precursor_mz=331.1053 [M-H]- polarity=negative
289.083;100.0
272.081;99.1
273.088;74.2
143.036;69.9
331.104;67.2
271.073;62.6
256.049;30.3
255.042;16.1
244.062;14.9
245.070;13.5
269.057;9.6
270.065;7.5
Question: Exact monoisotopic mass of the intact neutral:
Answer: 332.1134
Question: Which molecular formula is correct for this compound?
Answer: C16H12N8O
Question: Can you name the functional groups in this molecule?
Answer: benzene ring; pyridine; imidazole
Question: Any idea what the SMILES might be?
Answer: Cc1nc2ccc(-n3c(-c4nonc4N)nc4cnccc43)cc2[nH]1
Question: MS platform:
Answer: Orbitrap ID-X, MSn scans merged into one pseudo-MS2
Question: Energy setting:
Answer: stepped or merged NCE 20/30/40/60
